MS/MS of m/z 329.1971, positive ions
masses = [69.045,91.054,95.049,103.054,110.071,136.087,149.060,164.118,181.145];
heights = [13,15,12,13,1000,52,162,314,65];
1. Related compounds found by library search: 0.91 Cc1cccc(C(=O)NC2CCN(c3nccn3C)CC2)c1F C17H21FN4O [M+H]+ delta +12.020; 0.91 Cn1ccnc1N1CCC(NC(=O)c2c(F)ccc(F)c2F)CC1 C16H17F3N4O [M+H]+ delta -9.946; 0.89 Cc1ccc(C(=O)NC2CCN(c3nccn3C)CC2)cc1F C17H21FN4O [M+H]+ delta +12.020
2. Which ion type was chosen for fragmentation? [M+H]+
3. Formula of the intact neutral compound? C18H24N4O2
4. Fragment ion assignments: 181.145 C9H17N4+, 164.118 C9H14N3+, 149.060 C9H9O2+, 136.087 C7H10N3+, 110.071 C5H8N3+
5. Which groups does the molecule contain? amide; phenol; benzene ring; piperidine; imidazole
6. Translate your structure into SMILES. CCc1ccc(O)c(C(=O)NC2CCN(c3nccn3C)CC2)c1
7. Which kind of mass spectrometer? Orbitrap ID-X
8. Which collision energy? NCE 60%
